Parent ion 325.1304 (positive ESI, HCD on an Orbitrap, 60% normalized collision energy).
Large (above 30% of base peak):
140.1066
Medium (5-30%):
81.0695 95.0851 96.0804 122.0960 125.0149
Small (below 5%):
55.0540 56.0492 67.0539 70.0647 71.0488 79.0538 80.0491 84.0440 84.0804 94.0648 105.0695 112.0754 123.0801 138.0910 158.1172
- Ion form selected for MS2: [M+H]+
- Elemental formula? C16H21ClN2O3
- Top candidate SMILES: C(=O)(NCc1cccc(Cl)c1)N1CCCCC1CCC(=O)O
